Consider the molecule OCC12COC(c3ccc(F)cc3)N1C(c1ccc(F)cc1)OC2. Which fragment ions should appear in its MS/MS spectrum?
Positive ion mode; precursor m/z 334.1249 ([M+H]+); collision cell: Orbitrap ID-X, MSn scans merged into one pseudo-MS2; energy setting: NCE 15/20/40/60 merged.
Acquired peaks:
peakList <- data.frame(mass_to_charge = c(41.039, 57.014, 57.033, 68.049, 83.029, 86.060, 97.045, 109.045, 122.040, 124.056, 136.056, 138.071, 162.072, 180.082, 210.093, 334.126),
  i = c(0.19, 0.09, 0.26, 0.65, 0.19, 0.80, 0.06, 0.55, 0.05, 0.19, 0.12, 0.11, 0.04, 0.08, 1.00, 0.09))
